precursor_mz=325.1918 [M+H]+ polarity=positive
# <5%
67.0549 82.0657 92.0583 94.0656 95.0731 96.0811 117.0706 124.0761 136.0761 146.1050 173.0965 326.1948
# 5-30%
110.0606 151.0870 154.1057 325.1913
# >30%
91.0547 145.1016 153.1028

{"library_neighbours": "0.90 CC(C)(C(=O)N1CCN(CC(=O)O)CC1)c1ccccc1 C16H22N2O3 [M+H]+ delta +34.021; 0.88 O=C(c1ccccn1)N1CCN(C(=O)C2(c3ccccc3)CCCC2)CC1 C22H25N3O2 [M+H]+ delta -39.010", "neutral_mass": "324.1838", "candidate_formulas": "C14H30Cl2N4 (-0.7 ppm), C20H24N2O2 (+2.3 ppm), C10H22F2N8O2 (+3.5 ppm); 27 CHNOPSFCl formulas within 10 ppm", "formula": "C20H24N2O2", "rdbe": "10", "smiles": "O=C(C1CCCC1c1ccccc1)N1CCC(c2ncco2)CC1", "instrument": "Bruker timsTOF Pro 2", "collision_energy": "20/40/60 eV combined", "ccs": "176.4"}
